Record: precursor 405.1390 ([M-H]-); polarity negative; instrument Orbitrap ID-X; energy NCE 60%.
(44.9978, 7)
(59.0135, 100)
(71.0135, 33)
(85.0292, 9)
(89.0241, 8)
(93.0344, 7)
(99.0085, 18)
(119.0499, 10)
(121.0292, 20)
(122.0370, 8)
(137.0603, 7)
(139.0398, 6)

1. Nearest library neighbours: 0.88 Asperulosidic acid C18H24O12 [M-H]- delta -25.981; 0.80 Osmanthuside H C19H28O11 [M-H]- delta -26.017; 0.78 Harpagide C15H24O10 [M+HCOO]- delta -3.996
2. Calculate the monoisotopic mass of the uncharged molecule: 406.1475
3. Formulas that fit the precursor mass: C12H28FN4O6PS (+2.8 ppm), C17H26O11 (-3.0 ppm), C24H23ClN2O2 (+3.6 ppm), C12H23FN10OS2 (-4.7 ppm); 80 CHNOPSFCl formulas within 5 ppm
4. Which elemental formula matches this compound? C17H26O11
5. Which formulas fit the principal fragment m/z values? 122.0370 C7H6O2-; 121.0292 C7H5O2-; 119.0499 C8H7O-; 99.0085 C4H3O3-; 89.0241 C3H5O3-; 85.0292 C4H5O2-; 71.0135 C3H3O2-; 59.0135 C2H3O2-
6. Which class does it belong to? Terpene glycosides
7. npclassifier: Terpenoids; Monoterpenoids; Iridoids monoterpenoids
8. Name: 8-O-Acetylharpagide
9. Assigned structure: CC(=O)OC1(C)CC(O)C2(O)C=COC(OC3OC(CO)C(O)C(O)C3O)C12
10. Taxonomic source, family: Lamiaceae
